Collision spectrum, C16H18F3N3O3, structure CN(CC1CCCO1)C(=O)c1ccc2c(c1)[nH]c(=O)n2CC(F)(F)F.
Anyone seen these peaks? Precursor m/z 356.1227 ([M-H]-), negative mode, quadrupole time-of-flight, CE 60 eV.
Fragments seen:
Peak m/z;abundance (%);Ion
288.1151;35;C15H15FN3O2-
258.1243;32;C14H16N3O2-
244.0532;8;C12H7FN3O2-
216.0578;10;
196.0511;15;C11H6N3O-
194.0344;17;C11H4N3O-
186.0672;25;C10H8N3O-
184.0520;8;C10H6N3O-
181.0280;14;
179.0611;5;
174.0235;8;C9H3FN2O-
172.0516;5;C9H6N3O-
168.0204;9;C9H2N3O-
146.0282;7;
144.0328;4;C8H4N2O-
141.0463;9;C9H5N2-
127.0298;100;C8H3N2-
116.0374;16;
